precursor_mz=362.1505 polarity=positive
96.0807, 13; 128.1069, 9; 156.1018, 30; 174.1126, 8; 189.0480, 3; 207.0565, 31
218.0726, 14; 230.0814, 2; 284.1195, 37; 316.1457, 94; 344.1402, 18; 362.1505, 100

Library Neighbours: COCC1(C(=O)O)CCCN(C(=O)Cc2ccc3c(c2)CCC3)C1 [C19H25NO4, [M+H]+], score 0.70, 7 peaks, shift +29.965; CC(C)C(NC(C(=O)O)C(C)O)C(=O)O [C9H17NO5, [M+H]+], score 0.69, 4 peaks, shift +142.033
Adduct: [M+H]+
Candidate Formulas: C18H20FN3O4 (-1.6 ppm), C16H20ClN7O (+4.0 ppm), C11H17F6N7 (-4.8 ppm); 40 CHNOPSFCl formulas within 5 ppm
Formula: C18H20FN3O4
Precursor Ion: C18H21FN3O4+
Fragments: 316.1457 C17H19FN3O2+, 284.1195 C16H15FN3O+, 156.1018 C8H14NO2+
Smiles: n1[nH]c(C(=O)N2CCC(COC)(C(=O)O)CC2)cc1-c1ccc(F)cc1
Instrument: Orbitrap ID-X
Collision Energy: NCE 20%
